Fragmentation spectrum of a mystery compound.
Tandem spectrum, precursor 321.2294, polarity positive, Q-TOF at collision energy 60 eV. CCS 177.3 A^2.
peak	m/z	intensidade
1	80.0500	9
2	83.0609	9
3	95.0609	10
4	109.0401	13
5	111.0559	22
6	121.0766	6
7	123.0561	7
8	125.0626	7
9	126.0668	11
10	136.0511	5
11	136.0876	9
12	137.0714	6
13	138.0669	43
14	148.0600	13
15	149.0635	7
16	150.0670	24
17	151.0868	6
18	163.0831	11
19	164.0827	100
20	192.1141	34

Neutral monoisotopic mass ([M+H]+): 321.2294 - 1.0073 = 320.2221 Da
Mass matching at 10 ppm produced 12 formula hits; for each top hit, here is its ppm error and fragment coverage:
C17H28N4O2 +2.8 ppm, 89%
C12H29ClN8 +5.5 ppm, 69%
C10H25FN10O +7.6 ppm, 17%
The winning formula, C17H28N4O2, shows a +2.8 ppm deviation and RDBE 6.
Observed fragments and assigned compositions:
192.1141 C10H14N3O+, loss of C7H15NO
164.0827 C8H10N3O+, loss of C9H19NO
150.0670 C7H8N3O+, loss of C10H21NO
138.0669 C6H8N3O+, loss of C11H21NO
111.0559 C5H7N2O+, loss of C12H22N2O
Product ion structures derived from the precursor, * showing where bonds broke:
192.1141 *C1CCCN(c2nccn(C)c2=O)C1
111.0559 *c1nccn(C)c1=O
Formula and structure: C17H28N4O2; CC1CC(NC2CCCN(c3nccn(C)c3=O)C2)CC(C)O1
